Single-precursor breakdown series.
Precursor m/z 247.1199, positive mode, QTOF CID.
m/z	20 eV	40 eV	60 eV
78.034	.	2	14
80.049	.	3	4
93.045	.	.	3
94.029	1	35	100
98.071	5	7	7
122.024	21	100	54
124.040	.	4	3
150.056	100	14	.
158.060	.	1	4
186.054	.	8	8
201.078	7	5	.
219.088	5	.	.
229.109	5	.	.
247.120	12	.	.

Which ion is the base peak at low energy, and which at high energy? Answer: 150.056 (C8H8NO2+) and 94.029 (C5H4NO+), respectively.
- Ionization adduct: [M+H]+
- What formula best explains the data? C12H14N4O2
- SMILES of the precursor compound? CCOc1ncccc1C(=O)Nc1ccn(C)n1
